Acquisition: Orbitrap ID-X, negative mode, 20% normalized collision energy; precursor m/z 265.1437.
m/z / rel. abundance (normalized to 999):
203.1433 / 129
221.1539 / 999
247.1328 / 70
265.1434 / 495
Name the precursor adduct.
[M-H]-
Formula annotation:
C15H22O4
Q: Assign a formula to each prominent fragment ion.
247.1328 C15H19O3-; 221.1539 C14H21O2-; 203.1433 C14H19O-
Characteristic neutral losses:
H2O (water) to 247.1328, CO2 (carbon dioxide) to 221.1539
Biosynthetic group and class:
Terpenoids > Sesquiterpenoids
What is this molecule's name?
5,9-dihydroxy-5,7,7-trimethyl-4,5a,6,8,8a,9-hexahydro-1H-azuleno[5,6-c]furan-3-one
What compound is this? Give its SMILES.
CC1(C)CC2C(O)C3=C(CC(C)(O)C2C1)C(=O)OC3
Organism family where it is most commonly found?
Russulaceae
